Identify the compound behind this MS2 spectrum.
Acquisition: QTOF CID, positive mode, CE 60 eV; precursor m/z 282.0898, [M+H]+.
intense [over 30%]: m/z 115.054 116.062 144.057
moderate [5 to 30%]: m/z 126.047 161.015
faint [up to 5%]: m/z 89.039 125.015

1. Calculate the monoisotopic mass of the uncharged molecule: 281.0819
2. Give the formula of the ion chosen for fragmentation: C14H17ClNO3+
3. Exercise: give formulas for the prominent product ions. 161.015 C10H6Cl+; 126.047 C10H6+; 125.015 C7H6Cl+; 116.062 C9H8+; 115.054 C9H7+; 89.039 C7H5+
4. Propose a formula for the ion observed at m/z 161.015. C10H6Cl+
5. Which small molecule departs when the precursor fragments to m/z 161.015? C4H11NO3
6. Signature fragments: 125.015 = chlorobenzyl
7. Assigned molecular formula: C14H16ClNO3
8. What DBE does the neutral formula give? 7
9. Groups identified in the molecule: carboxylic acid; amide; benzene ring; aryl chloride
10. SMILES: O=C(O)CCCNC(=O)C1CC1c1ccccc1Cl
11. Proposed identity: 4-{[2-(2-chlorophenyl)cyclopropyl]formamido}butanoic acid
